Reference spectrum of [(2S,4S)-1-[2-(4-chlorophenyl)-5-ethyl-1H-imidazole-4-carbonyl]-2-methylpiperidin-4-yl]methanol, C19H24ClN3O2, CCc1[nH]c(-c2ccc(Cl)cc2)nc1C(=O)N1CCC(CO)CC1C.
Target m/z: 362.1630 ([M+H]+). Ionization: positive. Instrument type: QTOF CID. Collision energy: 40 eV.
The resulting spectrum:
       m/z          I
  130.1236          5
  205.0539          5
  233.0483        100
  251.0593          6
Collision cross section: 192.2
